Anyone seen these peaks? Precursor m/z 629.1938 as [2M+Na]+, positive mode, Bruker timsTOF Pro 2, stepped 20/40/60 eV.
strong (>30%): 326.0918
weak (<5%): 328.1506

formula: C15H14FN3O3
